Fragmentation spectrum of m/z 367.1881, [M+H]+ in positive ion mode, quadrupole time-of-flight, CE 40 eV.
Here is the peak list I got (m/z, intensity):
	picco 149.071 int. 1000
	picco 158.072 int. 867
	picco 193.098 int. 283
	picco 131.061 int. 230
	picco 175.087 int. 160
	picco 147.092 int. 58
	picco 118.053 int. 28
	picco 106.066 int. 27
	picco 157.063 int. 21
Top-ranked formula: C19H22N6O2
Predicted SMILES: CC1Cc2c(nn(C)c2C(=O)NCc2cccnc2-n2cccn2)C(C)O1
